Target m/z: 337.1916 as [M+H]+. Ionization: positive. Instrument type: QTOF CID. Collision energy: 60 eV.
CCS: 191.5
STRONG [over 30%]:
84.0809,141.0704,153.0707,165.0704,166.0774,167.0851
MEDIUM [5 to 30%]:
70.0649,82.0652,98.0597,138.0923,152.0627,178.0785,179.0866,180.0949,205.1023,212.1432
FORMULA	C21H24N2O2
SMILES	O=C1CCC(C(=O)N2CCC(c3cccc4ccccc34)CC2)CN1
